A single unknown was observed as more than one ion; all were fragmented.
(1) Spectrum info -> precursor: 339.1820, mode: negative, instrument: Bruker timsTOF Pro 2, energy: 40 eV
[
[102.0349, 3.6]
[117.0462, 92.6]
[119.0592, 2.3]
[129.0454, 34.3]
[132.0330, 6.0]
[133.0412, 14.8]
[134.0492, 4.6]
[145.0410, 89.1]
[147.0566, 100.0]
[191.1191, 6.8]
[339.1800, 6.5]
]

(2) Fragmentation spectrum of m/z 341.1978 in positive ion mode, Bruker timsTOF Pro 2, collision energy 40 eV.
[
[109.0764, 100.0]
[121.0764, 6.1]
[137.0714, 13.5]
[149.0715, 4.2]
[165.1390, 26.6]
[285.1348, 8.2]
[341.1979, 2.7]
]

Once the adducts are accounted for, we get 340.1893 from 339.1820 as [M-H]-, 340.1905 from 341.1978 as [M+H]+.
- Predicted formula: C19H24N4O2
- Main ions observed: from the [M-H]- precursor, 147.0566 C8H7N2O-; 145.0410 C8H5N2O-; 133.0412 C7H5N2O-; 129.0454 C8H5N2-; 117.0462 C7H5N2-
- In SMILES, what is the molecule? Cc1nn(CC(C)C)c(C)c1CC(=O)N1CC(=O)Nc2ccccc21
